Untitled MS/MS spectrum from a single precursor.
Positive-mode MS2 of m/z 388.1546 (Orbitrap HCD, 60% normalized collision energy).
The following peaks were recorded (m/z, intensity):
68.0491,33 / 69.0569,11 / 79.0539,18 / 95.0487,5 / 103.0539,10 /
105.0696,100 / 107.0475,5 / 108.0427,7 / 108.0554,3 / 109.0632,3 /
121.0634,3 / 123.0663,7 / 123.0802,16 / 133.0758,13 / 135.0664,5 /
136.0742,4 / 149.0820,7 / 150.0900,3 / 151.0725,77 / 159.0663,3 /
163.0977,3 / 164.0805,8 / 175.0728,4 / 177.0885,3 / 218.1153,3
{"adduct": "[M+H]+", "neutral_mass": "387.1477", "precursor_ion": "C17H22N7O2S+", "fragments": "151.0725 C5H7N6+; 105.0696 C8H9+; 103.0539 C8H7+; 69.0569 C4H7N+; 68.0491 C4H6N+", "formula": "C17H21N7O2S", "rdbe": "11", "groups": "sulfonamide; benzene ring; piperazine; pyrimidine", "smiles": "S(=O)(=O)(c1ccc(C)cc1C)N1CCN(c2ncnc3c2nnn3C)CC1"}
